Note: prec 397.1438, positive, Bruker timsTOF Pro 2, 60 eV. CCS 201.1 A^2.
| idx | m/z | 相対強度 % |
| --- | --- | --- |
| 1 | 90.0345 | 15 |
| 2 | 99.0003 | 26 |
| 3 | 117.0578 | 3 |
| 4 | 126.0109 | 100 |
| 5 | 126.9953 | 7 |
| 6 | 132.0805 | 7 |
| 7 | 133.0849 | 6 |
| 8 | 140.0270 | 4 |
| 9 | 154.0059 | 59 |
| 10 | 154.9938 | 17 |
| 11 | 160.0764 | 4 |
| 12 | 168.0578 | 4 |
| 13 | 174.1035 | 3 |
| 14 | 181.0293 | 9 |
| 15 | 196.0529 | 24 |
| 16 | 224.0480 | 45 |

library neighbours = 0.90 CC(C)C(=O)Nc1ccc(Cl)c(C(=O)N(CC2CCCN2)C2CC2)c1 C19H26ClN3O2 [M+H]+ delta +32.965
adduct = [M+H]+
candidate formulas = C10H24Cl2F2N8O2 (-0.5 ppm), C21H21ClN4O2 (+3.1 ppm), C18H27ClF2O3S (+7.0 ppm), C11H25ClN10S2 (-7.2 ppm), C15H25ClF4O5 (+9.7 ppm); 161 CHNOPSFCl formulas within 10 ppm
formula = C21H21ClN4O2
groups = amide, benzene ring, pyrazole, aryl chloride
smiles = Cc1cc(NC(=O)c2cc(NC(=O)C(C)C)ccc2Cl)n(-c2ccccc2)n1
